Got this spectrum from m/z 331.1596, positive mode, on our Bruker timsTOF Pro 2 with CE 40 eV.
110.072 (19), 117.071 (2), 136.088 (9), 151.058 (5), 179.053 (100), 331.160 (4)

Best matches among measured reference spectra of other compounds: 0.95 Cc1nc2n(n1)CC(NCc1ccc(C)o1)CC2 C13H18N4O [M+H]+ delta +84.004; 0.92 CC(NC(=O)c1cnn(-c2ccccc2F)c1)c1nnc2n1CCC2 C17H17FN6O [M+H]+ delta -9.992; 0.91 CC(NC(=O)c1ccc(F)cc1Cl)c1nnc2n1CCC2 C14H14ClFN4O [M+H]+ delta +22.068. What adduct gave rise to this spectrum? [M+H]+. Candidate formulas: C9H24ClFN8S (+1.8 ppm), C17H22N4OS (+2.7 ppm), C9H21ClF2N8O (+8.6 ppm); 46 CHNOPSFCl formulas within 10 ppm. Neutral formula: C17H22N4OS. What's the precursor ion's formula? C17H23N4OS+. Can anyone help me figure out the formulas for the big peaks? 179.053 C10H11OS+; 136.088 C7H10N3+; 110.072 C5H8N3+. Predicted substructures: amide; thiophene. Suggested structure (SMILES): C1Cc2c(C(=O)NC(C)c3nnc4n3CCC4)csc2CC1C.
